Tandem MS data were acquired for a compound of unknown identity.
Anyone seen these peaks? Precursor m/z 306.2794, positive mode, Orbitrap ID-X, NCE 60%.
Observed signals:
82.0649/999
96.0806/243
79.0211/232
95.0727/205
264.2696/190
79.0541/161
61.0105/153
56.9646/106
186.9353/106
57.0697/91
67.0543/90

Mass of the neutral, [M+H-2H2O]+ basis: 306.2794 + 35.0139 = 341.2933 Da
Restricting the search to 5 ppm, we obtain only C20H39NO3 (deviation +0.8 ppm, RDBE 2).
Taking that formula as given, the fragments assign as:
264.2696 C18H34N+, loss of ketene (C2H2O); d18:1 sphingoid base
96.0806 C6H10N+, loss of C14H26O
95.0727 C6H9N+, loss of C14H27O
82.0649 C5H8N+, loss of C15H28O
79.0541 C6H7+, loss of C14H29NO
67.0543 C5H7+, loss of C15H29NO
57.0697 C4H9+, loss of C16H27NO; butyl cation
Fragment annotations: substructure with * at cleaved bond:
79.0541 *C=CCCCC*
67.0543 *C=CCCC*
57.0697 *CCCC
How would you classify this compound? Ceramides
Confirmed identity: N-acetylsphingosine, C20H39NO3, CCCCCCCCCCCCCC=CC(O)C(CO)NC(C)=O
